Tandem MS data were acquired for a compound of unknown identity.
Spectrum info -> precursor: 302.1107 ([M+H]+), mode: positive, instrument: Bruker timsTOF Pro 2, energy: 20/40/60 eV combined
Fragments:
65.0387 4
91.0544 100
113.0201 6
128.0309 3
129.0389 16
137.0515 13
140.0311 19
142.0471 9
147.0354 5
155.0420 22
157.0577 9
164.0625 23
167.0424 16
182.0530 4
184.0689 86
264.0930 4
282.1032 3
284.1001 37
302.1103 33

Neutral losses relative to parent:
H2O (water) to 284.1001
Molecular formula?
C16H13F2N3O
Annotation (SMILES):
Fc1ccc(NCc2noc(Cc3ccccc3)n2)cc1F
